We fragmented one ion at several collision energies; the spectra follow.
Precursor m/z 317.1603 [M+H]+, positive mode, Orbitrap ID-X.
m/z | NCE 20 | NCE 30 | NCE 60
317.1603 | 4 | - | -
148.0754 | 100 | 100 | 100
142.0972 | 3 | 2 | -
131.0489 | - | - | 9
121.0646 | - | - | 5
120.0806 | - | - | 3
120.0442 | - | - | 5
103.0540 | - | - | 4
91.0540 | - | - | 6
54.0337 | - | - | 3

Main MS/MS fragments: 148.0754 C9H10NO+
Which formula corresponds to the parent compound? C16H20N4O3
Which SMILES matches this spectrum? COCCn1cc(NC(=O)C2NCCOc3ccccc32)cn1
